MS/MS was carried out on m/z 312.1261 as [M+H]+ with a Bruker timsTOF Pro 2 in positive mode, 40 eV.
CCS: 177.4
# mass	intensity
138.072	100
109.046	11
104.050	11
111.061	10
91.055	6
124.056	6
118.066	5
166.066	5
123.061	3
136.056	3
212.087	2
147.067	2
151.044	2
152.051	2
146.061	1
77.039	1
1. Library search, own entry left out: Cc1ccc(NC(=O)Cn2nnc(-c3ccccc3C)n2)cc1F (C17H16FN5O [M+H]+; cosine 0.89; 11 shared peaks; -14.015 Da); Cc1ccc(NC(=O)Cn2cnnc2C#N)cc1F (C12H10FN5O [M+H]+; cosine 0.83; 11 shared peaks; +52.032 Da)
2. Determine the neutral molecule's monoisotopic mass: 311.1182
3. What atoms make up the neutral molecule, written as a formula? C16H14FN5O
4. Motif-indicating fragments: 109.046 = fluorobenzyl
5. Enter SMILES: Cc1ccc(F)cc1NC(=O)Cn1nnc(-c2ccccc2)n1
6. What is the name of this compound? N-(5-fluoro-2-methylphenyl)-2-(5-phenyl-2H-1,2,3,4-tetrazol-2-yl)acetamide
